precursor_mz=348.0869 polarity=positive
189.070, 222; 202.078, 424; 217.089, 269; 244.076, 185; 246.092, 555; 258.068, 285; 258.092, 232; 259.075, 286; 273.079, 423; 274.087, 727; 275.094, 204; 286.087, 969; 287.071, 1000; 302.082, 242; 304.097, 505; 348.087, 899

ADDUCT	[M+H]+
CANDIDATE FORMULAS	C10H17ClF3N5OS (+0.5 ppm), C20H13NO5 (+0.7 ppm), C8H20Cl2N7O2P (+0.9 ppm), C10H11F2N7O5 (+1.9 ppm), C14H19Cl2N3O3 (-2.1 ppm); 45 CHNOPSFCl formulas within 5 ppm
FORMULA	C20H13NO5
FRAGMENTS	287.071 C19H11O3+, 286.087 C19H12NO2+, 274.087 C18H12NO2+
SMILES	Nc1ccc2c(c1)C1(OC2=O)c2ccc(O)cc2Oc2cc(O)ccc21
NAME	6-Aminofluorescein
INSTRUMENT	Orbitrap ID-X, MSn scans merged into one pseudo-MS2
COLLISION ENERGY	NCE 20/40/60/75 merged
